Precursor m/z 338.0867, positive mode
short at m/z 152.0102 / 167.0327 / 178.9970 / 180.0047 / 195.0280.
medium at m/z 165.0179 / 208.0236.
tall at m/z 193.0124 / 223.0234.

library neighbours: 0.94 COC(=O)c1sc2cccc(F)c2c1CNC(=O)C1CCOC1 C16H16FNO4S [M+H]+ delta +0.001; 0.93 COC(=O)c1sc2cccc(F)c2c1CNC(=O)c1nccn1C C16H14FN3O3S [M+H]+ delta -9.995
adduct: [M+H]+
neutral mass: 337.0784
candidate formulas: C16H14ClF2N3O (+0.2 ppm), C16H16FNO4S (+3.0 ppm), C17H17F2NS2 (+7.0 ppm); 83 CHNOPSFCl formulas within 10 ppm
formula: C16H16FNO4S
groups: ester; amide; methoxy; benzene ring; thiophene; aryl fluoride
smiles: C1CCOC1C(=O)NCc1c(C(=O)OC)sc2cccc(F)c12
instrument: Bruker timsTOF Pro 2
collision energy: 40 eV
ccs: 168.6
